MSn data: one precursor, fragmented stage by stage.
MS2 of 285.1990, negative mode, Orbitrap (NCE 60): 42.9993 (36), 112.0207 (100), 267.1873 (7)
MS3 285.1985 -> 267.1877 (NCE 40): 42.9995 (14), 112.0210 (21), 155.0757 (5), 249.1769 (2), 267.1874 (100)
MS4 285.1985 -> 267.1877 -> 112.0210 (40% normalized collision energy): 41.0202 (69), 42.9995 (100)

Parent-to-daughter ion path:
C13H26BN2O4- -(H2O)-> C13H24BN2O3-
Adduct	[M-H]-
Formula	C13H27BN2O4
Smiles	NC(CCCCB(O)O)(CCN1CCCCC1)C(=O)O
Name	Arginase inhibitor 1
